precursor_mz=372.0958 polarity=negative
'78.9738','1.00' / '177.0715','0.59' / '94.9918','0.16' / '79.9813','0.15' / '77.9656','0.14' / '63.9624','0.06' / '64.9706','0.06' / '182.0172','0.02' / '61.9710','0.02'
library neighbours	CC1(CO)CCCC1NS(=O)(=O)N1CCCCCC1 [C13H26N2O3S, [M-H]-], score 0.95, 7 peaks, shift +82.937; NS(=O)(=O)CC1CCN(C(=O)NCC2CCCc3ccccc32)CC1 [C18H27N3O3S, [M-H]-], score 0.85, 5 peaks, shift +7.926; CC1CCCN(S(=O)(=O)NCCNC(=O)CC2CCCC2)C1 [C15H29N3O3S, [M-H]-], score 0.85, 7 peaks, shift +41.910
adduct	[M-H]-
formula	C16H21ClFN3O2S
precursor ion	C16H20ClFN3O2S-
fragments	94.9918 H3N2O2S-; 79.9813 H2NO2S-; 77.9656 NO2S-; 64.9706 HO2S-; 63.9624 O2S-
groups	sulfonamide, benzene ring, indole, aryl fluoride, aryl chloride
smiles	O=S(=O)(NCCc1c[nH]c2cc(F)c(Cl)cc12)N1CCCCCC1
instrument	Bruker timsTOF Pro 2
collision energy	60 eV
ccs	174.6
